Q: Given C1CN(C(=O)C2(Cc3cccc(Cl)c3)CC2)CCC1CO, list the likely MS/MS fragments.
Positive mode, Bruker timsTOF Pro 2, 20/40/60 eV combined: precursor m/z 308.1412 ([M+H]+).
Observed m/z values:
above 30% of base peak:
125.0160, 130.0784, 142.0868, 193.0419, 308.1418
5-30%:
81.0703, 115.0551, 128.0627, 129.0704, 165.0477, 280.1473
below 5%:
99.0812
Ion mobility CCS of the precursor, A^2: 169.5
